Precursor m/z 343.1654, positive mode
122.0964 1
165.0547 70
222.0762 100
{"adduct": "[M+H]+", "formula": "C19H22N2O4", "fragments": "222.0762 C11H12NO4+; 165.0547 C9H9O3+", "groups": "amide, methoxy, benzene ring", "smiles": "COc1ccc(C(=O)NCC(=O)Nc2cc(C)cc(C)c2)cc1OC", "instrument": "Orbitrap ID-X", "collision_energy": "NCE 15"}
